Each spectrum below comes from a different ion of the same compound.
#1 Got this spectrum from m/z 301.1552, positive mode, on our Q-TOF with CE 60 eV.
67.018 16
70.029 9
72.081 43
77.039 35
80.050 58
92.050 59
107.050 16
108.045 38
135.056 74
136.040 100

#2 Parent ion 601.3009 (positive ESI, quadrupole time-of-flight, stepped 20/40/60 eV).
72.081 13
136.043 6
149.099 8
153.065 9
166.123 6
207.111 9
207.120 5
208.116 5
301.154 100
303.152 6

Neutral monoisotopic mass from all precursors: 300.1479 from 301.1552 as [M+H]+; 300.1468 from 601.3009 as [2M+H]+.
- Deduce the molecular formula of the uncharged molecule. C17H20N2O3
- Product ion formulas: from the [M+H]+ precursor, 136.040 C7H6NO2+; 135.056 C7H7N2O+; 92.050 C6H6N+; 80.050 C5H6N+; 72.081 C4H10N+
- Canonical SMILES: Cc1cc(=O)c(C(=O)NC(C)C(C)Oc2ccccc2)c[nH]1
